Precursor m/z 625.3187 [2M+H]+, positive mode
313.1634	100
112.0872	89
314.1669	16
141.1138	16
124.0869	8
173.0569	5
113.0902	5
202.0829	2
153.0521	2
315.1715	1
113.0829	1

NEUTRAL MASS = 312.1562
FORMULA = C15H19F3N4
FRAGMENTS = 313.1634 C15H20F3N4+; 141.1138 C6H13N4+; 124.0869 C6H10N3+; 112.0872 C5H10N3+
RDBE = 7
SMILES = FC(F)(F)c1ccccc1C(C)NCc1nnc(CC)n1C
INSTRUMENT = Bruker timsTOF Pro 2
COLLISION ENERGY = stepped 20/40/60 eV
CCS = 235.7
